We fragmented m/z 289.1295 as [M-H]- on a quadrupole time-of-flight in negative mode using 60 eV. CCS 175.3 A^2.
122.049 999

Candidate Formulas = C8H19N8O2P (-0.3 ppm), C11H22ClF3N2O (-1.7 ppm), C14H26O2S2 (-2.2 ppm), C14H18N4O3 (-3.8 ppm), C11H21F3O5 (+9.2 ppm); 20 CHNOPSFCl formulas within 10 ppm
Formula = C14H18N4O3
Groups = methoxy; urea; pyridine
Name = 3-(5-ethyl-3-methyl-1,2-oxazol-4-yl)-1-(2-methoxy-5-methylpyridin-3-yl)urea
Smiles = CCc1onc(C)c1NC(=O)Nc1cc(C)cnc1OC
